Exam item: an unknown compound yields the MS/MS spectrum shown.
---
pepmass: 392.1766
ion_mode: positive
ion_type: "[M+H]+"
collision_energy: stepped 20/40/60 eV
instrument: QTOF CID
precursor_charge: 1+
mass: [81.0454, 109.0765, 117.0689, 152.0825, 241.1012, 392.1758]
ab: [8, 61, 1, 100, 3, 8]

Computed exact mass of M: 391.1678
State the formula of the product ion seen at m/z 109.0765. C6H9N2+
Formula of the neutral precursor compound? C18H25N5O3S
Please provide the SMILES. CCn1ccnc1CNC(=O)N1CCc2c(cccc2S(=O)(=O)N(C)C)C1
